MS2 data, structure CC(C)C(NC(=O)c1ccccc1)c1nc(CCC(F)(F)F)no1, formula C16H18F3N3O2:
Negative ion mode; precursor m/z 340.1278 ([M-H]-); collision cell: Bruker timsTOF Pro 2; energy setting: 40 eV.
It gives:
77.040 24 [C6H5-] / 109.021 10 / 120.046 100 [C7H6NO-] / 145.039 4 / 152.026 6 [C9H2N3-] / 156.081 6 [C11H10N-] / 159.054 2 / 172.039 4 / 174.092 15 [C11H12NO-]
